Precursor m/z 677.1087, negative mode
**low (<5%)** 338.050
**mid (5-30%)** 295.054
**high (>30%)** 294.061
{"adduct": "[2M-H]-", "formula": "C15H14FNO5S", "smiles": "O(C)c1ccccc1CNS(=O)(=O)c1ccc(F)c(C(=O)O)c1", "instrument": "Bruker timsTOF Pro 2", "collision_energy": "40 eV", "ccs": "232.7"}
